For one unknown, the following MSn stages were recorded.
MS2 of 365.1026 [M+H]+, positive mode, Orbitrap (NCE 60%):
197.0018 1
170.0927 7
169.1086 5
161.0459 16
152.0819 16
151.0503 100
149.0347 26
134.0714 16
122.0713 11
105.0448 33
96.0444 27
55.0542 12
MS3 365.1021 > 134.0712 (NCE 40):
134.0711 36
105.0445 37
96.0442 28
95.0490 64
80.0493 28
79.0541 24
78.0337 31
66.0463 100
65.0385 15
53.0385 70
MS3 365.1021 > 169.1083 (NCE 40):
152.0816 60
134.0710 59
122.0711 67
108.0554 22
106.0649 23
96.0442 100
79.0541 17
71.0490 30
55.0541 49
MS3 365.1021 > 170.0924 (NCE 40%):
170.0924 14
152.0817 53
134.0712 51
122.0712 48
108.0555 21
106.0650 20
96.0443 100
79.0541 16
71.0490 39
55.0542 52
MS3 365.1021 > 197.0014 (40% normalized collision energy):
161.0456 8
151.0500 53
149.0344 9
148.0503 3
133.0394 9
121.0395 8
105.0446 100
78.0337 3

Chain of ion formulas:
C14H17N6O4S+ -(C7H9N3O4S)-> C7H8N3+
C14H17N6O4S+ -(C7H4N2O3S)-> C7H13N4O+
C14H17N6O4S+ -(C7H12N4O)-> C7H5N2O3S+
FORMULA: C14H16N6O4S
SMILES: [nH]1c(=O)[nH]c2ccc(S(=O)(=O)NCc3nc(C4CCCO4)n[nH]3)cc12
